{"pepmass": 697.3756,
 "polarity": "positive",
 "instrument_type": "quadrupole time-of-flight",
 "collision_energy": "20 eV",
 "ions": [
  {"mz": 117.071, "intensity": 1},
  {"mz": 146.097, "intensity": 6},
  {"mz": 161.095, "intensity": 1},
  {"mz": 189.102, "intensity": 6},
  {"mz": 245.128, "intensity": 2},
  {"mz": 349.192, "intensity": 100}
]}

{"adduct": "[2M+H]+", "formula": "C22H24N2O2", "smiles": "O=C(NC1CCOC(c2ccccc2)C1)NC1C2Cc3ccccc3C21", "name": "3-{1H,1aH,6H,6aH-cyclopropa[a]inden-1-yl}-1-(2-phenyloxan-4-yl)urea"}
